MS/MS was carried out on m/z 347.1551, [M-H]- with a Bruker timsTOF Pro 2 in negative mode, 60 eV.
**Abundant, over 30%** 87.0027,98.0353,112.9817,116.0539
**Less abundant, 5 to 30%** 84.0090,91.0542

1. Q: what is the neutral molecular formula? C17H24N4O2S
2. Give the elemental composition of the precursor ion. C17H23N4O2S-
3. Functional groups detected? alcohol; urea; benzene ring
4. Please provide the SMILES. CC(C)(C)c1nnc(CNC(=O)NC(CO)Cc2ccccc2)s1
